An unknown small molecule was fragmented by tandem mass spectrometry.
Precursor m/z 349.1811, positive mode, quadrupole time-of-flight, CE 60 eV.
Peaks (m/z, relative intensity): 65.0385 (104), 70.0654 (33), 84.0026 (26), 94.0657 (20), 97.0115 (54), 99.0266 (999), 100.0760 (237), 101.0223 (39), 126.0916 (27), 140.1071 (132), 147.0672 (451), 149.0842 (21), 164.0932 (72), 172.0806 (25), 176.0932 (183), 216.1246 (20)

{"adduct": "[M+H]+", "formula": "C16H24N6OS", "groups": "tertiary amine, aniline nitrogen, thioether, morpholine, pyrazole, pyrimidine", "smiles": "Cc1nc(NCC2(N3CCOCC3)CCSC2)c2cnn(C)c2n1"}
